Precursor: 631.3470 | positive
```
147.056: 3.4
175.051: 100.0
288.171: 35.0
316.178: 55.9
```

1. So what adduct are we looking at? [2M+H]+
2. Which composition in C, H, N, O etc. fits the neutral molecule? C16H21N5O2
3. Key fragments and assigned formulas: 316.178 C16H22N5O2+
4. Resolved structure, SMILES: COc1ccc(C(=O)N2C(C)CCCC2C)cc1-n1cnnn1
5. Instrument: Bruker timsTOF Pro 2
6. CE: stepped 20/40/60 eV
7. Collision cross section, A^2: 248.6
